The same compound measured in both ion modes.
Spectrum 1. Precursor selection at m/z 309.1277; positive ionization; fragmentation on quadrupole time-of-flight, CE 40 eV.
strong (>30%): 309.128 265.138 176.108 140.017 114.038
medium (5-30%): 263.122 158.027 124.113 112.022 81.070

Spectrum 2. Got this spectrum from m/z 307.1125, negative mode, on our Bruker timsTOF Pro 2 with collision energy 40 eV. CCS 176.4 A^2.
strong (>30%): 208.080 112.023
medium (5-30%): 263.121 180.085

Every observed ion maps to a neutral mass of 308.1204 from 309.1277 as [M+H]+; 308.1198 from 307.1125 as [M-H]-.
1. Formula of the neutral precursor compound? C15H20N2O3S
2. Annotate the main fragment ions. from the [M+H]+ precursor, 265.138 C14H21N2OS+, 140.017 C6H6NOS+, 124.113 C8H14N+, 114.038 C5H8NS+, 112.022 C5H6NS+
3. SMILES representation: CCc1ncc(C(=O)N2C(C(=O)O)CC3CCCCC32)s1
4. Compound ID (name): 1-(2-ethyl-1,3-thiazole-5-carbonyl)-octahydro-1H-indole-2-carboxylic acid
